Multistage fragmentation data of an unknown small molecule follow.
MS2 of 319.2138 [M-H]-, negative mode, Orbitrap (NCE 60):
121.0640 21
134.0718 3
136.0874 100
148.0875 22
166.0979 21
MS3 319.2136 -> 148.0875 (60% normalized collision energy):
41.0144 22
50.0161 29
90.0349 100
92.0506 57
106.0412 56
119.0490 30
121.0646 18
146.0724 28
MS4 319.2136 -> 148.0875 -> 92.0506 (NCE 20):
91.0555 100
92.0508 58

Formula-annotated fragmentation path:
C17H27N4O2- -(C9H17NO2)-> C8H10N3- -(C2H4N2)-> C6H6N-
{"formula": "C17H28N4O2", "smiles": "O=C(Cc1nc(C2CCOCC2)n[nH]1)NCCCC1CCCC1"}
